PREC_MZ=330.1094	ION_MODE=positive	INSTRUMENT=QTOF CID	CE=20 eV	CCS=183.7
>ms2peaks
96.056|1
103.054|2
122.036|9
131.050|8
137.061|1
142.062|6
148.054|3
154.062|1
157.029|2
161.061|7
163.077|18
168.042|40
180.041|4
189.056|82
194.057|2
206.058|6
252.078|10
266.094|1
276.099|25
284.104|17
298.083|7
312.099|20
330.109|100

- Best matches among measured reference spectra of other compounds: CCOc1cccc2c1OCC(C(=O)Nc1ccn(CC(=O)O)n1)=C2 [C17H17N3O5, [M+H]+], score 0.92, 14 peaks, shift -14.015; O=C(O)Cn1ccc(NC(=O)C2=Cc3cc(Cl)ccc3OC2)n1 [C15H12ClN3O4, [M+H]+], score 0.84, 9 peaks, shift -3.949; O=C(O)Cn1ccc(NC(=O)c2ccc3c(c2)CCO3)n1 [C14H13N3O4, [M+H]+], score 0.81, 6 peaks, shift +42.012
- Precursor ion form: [M+H]+
- Monoisotopic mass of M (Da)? 329.1012
- Candidate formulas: C12H11F4N7 (+2.8 ppm), C16H15N3O5 (+2.9 ppm), C10H16N7O4P (+6.0 ppm), C17H16FN3OS (+7.0 ppm), C21H15NO3 (-9.3 ppm); 58 CHNOPSFCl formulas within 10 ppm
- Give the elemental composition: C16H15N3O5
- Write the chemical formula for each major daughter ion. 312.099 C16H14N3O4+, 284.104 C15H14N3O3+, 189.056 C11H9O3+, 168.042 C6H6N3O3+, 163.077 C10H11O2+
- Propose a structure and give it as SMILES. COc1cccc2c1OCC(C(=O)Nc1ccn(CC(=O)O)n1)=C2
